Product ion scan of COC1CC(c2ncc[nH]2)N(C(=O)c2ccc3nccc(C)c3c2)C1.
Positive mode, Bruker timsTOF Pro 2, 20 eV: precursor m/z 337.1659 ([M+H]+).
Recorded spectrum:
strong (>30%): 337.166 119.061
medium (5-30%): 170.061 243.113 187.088
weak (<5%): 305.139 238.099
CCS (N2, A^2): 184.6
